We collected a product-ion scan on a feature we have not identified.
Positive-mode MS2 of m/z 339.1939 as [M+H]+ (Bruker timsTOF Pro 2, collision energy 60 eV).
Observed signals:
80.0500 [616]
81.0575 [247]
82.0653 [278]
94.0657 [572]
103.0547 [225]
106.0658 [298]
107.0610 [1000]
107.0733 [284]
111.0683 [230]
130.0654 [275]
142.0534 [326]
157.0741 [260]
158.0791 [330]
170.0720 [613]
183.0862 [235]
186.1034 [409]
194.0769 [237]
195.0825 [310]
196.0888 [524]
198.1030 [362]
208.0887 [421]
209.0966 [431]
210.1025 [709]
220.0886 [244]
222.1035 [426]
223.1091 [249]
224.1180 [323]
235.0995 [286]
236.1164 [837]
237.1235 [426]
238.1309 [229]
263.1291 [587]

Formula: C18H22N6O
Smiles: C1CCCc2nc(N3CC(OC)C(c4cn(C)nn4)C3)c(C#N)cc21
